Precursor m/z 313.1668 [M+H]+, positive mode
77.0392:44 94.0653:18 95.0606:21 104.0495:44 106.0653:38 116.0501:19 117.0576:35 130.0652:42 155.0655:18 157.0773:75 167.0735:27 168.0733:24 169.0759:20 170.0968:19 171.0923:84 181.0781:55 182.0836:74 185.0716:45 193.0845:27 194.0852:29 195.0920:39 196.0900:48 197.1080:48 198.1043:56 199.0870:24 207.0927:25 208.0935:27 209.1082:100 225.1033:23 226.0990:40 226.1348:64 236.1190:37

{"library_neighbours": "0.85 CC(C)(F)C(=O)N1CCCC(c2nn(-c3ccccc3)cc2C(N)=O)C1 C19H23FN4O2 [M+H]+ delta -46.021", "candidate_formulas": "C17H20N4O2 (+2.9 ppm), C16H25ClN2O2 (-3.0 ppm), C11H22F2N4O4 (-4.4 ppm), C12H26FN2O4P (-6.1 ppm), C10H25FN6S2 (+9.3 ppm); 31 CHNOPSFCl formulas within 10 ppm", "formula": "C17H20N4O2", "fragments": "226.1348 C14H16N3+; 209.1082 C14H13N2+; 198.1043 C12H12N3+; 197.1080 C13H13N2+; 182.0836 C12H10N2+; 181.0781 C12H9N2+; 171.0923 C11H11N2+; 157.0773 C10H9N2+", "smiles": "c1(C(N)=O)cn(-c2ccccc2)nc1C1CCCN(C(C)=O)C1", "name": "3-(1-acetylpiperidin-3-yl)-1-phenyl-1H-pyrazole-4-carboxamide", "instrument": "Bruker timsTOF Pro 2", "collision_energy": "60 eV", "ccs": "172.5"}
